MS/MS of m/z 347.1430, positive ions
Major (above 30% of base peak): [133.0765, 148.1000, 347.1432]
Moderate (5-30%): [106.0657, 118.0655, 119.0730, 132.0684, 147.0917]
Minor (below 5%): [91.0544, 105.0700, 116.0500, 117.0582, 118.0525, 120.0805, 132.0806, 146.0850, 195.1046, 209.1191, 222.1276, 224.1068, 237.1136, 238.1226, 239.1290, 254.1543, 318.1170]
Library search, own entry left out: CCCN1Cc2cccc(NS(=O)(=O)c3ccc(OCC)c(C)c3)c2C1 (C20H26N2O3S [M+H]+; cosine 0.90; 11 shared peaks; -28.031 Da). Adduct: [M+H]+. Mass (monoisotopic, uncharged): 346.1351. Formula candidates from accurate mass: C14H25ClF2O5 (-0.4 ppm), C18H22N2O3S (+1.8 ppm), C10H21ClF2N6O3 (+7.4 ppm); 78 CHNOPSFCl formulas within 10 ppm. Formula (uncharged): C18H22N2O3S. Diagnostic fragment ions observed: 91.0544 = benzyl/tropylium. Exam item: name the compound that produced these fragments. 4-methoxy-3,5-dimethyl-N-(2-methyl-2,3-dihydro-1H-isoindol-4-yl)benzene-1-sulfonamide. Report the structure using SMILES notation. c1(C)cc(S(=O)(=O)Nc2cccc3c2CN(C)C3)cc(C)c1OC. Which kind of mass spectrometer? Bruker timsTOF Pro 2. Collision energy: 20/40/60 eV combined. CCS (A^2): 187.0.
